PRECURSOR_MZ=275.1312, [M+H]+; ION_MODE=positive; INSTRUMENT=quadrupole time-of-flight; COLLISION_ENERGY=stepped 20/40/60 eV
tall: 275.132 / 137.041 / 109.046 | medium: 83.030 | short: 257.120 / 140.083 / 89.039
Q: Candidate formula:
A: C14H15FN4O
Q: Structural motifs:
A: amide; benzene ring; aryl fluoride
Q: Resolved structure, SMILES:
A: Cc1ccc(F)c(C(=O)Nc2nnc(C3CC3)n2C)c1
